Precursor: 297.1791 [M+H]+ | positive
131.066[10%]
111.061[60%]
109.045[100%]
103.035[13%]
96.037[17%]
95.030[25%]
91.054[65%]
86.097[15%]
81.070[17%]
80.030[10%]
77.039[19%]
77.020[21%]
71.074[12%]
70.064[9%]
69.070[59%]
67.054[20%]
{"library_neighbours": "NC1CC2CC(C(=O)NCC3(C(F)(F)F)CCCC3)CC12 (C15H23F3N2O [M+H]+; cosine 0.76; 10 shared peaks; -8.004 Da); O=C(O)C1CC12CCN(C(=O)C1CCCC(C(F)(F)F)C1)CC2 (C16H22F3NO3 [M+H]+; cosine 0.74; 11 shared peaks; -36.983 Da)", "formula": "C13H23F3N2O2", "groups": "alcohol, urea, trifluoromethyl", "smiles": "CC(C)C(CO)NC(=O)NC(C1CCCC1)C(F)(F)F", "instrument": "Bruker timsTOF Pro 2", "collision_energy": "60 eV", "ccs": "165.8"}
